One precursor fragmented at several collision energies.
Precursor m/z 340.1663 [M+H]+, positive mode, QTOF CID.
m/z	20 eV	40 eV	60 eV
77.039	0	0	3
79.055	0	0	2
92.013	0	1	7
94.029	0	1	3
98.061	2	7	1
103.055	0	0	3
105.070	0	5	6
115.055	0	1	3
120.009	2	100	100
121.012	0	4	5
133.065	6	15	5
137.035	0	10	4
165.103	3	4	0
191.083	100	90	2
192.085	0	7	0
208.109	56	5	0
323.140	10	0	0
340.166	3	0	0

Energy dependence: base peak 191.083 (C10H11N2O2+) at low CE -> 120.009 (C6H2NO2+) at high CE.
Which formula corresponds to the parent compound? C19H21N3O3
Enter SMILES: O=C(NC1c2ccccc2CC1O)c1c[nH]c(C(=O)N2CCCC2)c1
